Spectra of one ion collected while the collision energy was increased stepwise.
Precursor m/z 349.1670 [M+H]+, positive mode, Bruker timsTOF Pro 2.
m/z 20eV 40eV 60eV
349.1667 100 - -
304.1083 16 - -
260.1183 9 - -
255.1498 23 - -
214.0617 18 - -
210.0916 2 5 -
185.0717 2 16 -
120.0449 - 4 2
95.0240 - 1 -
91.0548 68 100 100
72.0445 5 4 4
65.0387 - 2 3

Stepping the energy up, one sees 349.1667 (C20H21N4O2+) lose its lead to 91.0548 (C7H7+).
{"fragments": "304.1083 C18H14N3O2+, 214.0617 C11H8N3O2+, 185.0717 C11H9N2O+, 91.0548 C7H7+", "formula": "C20H20N4O2", "smiles": "CN(C)C(=O)c1ccc(NC(=O)c2cnn(Cc3ccccc3)c2)cc1"}
